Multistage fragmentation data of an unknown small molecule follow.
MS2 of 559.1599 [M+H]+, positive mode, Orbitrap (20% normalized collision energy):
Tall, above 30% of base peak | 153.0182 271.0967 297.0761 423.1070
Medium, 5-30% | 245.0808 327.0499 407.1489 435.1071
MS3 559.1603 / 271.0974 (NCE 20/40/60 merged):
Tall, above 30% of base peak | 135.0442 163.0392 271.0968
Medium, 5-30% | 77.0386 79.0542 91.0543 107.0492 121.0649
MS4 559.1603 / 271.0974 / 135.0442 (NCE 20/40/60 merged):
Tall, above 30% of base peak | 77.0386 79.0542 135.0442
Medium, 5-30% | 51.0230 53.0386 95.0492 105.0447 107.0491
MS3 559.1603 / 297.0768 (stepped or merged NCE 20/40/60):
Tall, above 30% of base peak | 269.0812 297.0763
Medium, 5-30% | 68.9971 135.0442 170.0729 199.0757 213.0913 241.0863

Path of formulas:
C31H27O10+, minus C15H12O6 gives C16H15O4+, minus C8H8O2 gives C8H7O2+
C31H27O10+, minus C14H14O5 gives C17H13O5+
What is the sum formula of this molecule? C31H26O10
Propose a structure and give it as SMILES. COc1ccc(C2Oc3cc(O)cc(O)c3C(=O)C2c2c(O)cc3c(c2O)CC(O)C(c2ccc(O)cc2)O3)cc1
